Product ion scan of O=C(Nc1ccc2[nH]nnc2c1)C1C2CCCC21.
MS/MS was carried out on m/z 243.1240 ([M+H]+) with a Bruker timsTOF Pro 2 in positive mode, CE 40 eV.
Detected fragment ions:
mz	RelativeIntensity	annotation
135.0672	100	C6H7N4+
80.0495	41	C5H6N+
81.0701	29	C6H9+
161.0466	26	C7H5N4O+
107.0606	24
109.0652	21	C7H9O+
79.0542	18	C6H7+
Collision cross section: 165.2
